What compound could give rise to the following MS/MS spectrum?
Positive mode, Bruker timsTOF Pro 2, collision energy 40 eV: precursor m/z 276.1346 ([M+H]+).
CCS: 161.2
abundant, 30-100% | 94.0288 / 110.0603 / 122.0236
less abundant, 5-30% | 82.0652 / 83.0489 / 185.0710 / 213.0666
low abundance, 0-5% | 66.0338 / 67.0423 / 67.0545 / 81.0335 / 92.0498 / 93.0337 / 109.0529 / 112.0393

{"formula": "C14H17N3O3", "smiles": "CN(C)C(CNC(=O)c1ncccc1O)c1ccco1"}
